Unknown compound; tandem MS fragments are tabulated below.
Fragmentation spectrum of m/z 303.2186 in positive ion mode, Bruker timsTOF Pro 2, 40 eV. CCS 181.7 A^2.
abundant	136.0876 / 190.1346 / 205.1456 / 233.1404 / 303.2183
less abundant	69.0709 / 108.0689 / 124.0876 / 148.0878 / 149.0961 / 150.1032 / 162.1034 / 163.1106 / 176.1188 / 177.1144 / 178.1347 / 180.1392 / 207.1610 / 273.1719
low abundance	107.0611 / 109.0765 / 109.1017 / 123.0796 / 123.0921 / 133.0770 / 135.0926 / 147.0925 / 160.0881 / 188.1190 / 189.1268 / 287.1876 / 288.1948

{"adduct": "[M+H]+", "formula": "C17H26N4O", "smiles": "C=CC(C)(C)C(=O)NC1CCN(c2cc(CC)ncn2)CC1"}
